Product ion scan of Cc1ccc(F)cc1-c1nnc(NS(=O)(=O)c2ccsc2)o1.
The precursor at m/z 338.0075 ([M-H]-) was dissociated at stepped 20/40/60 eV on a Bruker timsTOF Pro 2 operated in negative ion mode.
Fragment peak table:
82.995 = 9
103.968 = 4
123.002 = 4
146.958 = 21
149.052 = 2
186.964 = 100
191.050 = 7
338.008 = 57
